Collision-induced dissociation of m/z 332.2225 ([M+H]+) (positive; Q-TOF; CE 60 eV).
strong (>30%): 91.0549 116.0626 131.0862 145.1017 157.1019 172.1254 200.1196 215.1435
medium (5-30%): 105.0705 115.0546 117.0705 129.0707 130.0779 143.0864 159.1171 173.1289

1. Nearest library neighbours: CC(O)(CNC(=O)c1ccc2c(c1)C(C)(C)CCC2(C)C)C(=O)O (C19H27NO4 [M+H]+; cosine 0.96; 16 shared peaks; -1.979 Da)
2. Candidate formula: C20H29NO3
3. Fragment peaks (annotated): 215.1435 C15H19O+; 200.1196 C14H16O+; 172.1254 C13H16+; 157.1019 C12H13+; 145.1017 C11H13+; 131.0862 C10H11+; 117.0705 C9H9+; 116.0626 C9H8+
4. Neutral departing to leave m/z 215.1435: C5H11NO2
5. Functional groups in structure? amide; alcohol; benzene ring
6. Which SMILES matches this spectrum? CC1(C)CCC(C)(C)c2cc(C(=O)NCC3(O)CCOC3)ccc21
